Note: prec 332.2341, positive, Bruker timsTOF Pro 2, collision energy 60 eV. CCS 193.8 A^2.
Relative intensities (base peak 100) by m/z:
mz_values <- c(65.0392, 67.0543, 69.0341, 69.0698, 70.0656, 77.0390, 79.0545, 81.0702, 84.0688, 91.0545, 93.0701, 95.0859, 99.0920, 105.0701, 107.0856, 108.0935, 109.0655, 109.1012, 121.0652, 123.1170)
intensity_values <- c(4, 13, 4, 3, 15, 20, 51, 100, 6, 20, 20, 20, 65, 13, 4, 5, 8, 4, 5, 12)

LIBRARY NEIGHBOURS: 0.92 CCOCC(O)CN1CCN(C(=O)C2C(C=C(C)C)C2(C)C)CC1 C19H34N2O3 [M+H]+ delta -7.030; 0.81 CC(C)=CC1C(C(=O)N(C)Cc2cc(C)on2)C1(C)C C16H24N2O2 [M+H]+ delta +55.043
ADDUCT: [M+H]+
CANDIDATE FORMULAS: C19H29N3O2 (+2.6 ppm), C14H30ClN7 (+5.1 ppm), C12H26FN9O (+7.2 ppm); 14 CHNOPSFCl formulas within 10 ppm
FORMULA: C19H29N3O2
GROUPS: amide; tertiary amine; piperazine
SMILES: CC(C)=CC1C(C(=O)N2CCN(Cc3cc(C)on3)CC2)C1(C)C
